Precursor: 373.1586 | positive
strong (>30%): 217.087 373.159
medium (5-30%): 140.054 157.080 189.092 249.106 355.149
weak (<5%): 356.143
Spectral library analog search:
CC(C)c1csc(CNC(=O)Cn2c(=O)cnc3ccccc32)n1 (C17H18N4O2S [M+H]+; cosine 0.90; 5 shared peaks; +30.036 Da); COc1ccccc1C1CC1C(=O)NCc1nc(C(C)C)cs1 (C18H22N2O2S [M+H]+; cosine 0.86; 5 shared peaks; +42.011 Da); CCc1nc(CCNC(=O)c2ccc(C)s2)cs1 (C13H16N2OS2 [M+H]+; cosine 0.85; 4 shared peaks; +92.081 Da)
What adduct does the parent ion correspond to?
[M+H]+
Monoisotopic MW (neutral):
372.1508
Determine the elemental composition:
C20H24N2O3S
Proposed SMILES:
COc1ccc2c(c1)C1(CCO2)CC1C(=O)NCc1nc(C(C)C)cs1
Which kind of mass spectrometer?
Bruker timsTOF Pro 2
CE:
20 eV
CCS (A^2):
195.5
